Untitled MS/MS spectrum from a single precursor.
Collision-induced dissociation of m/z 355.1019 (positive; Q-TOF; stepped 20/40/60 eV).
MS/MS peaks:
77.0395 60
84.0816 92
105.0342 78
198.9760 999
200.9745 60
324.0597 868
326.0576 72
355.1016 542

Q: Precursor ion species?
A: [M+H]+
Q: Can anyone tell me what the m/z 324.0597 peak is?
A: C15H19BrNO2+
Q: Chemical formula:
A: C16H23BrN2O2
Q: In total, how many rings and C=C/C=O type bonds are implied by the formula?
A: 6
Q: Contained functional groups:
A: amide; methoxy; secondary amine; benzene ring; pyrrolidine; aryl bromide
Q: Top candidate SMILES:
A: CNCC1CCCN1C(=O)CCc1ccc(OC)c(Br)c1
